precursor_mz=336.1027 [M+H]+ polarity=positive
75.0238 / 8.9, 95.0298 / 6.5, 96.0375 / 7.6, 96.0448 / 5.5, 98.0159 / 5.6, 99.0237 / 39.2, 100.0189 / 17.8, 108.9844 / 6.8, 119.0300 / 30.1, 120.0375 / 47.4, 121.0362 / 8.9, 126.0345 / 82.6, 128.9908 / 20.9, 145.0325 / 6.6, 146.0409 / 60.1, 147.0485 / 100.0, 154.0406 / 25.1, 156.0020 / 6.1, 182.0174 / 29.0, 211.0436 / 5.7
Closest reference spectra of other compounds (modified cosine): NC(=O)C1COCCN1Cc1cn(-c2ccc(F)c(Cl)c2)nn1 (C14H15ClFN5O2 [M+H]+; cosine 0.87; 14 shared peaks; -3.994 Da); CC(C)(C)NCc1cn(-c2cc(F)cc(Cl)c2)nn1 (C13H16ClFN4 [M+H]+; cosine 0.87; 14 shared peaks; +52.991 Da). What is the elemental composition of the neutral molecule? C15H15ClFN5O. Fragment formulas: 128.9908 C6H3ClF+; 108.9844 C6H2Cl+; 96.0448 C5H6NO+; 96.0375 C6H5F+; 95.0298 C6H4F+. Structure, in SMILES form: c1(F)ccc(-n2cc(CN(C)Cc3cc(C)on3)nn2)cc1Cl. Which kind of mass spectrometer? Bruker timsTOF Pro 2. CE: 60 eV. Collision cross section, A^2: 180.8.
